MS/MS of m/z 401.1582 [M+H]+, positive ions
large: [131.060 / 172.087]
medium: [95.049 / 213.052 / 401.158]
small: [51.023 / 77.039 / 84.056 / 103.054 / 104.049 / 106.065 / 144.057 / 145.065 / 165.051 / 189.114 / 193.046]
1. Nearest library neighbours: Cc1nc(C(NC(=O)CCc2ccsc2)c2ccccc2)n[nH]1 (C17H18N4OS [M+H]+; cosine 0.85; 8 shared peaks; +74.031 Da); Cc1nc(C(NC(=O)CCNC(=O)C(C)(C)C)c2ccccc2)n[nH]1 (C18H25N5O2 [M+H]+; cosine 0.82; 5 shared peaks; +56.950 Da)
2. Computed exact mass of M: 400.1511
3. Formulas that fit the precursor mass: C17H24F4O6 (+0.1 ppm), C21H19F3N4O (-0.4 ppm), C13H26F2N6O2S2 (-4.4 ppm); 66 CHNOPSFCl formulas within 5 ppm
4. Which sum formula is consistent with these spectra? C21H19F3N4O
5. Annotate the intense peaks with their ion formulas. 213.052 C11H8F3O+, 193.046 C11H7F2O+, 172.087 C10H10N3+, 145.065 C10H9O+, 106.065 C7H8N+, 104.049 C7H6N+, 103.054 C8H7+, 77.039 C6H5+
6. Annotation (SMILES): Cc1nc(C(NC(=O)C2CC2c2ccc(C(F)(F)F)cc2)c2ccccc2)n[nH]1
7. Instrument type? Orbitrap ID-X, MSn scans merged into one pseudo-MS2
8. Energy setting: stepped or merged NCE 20/30/40/60
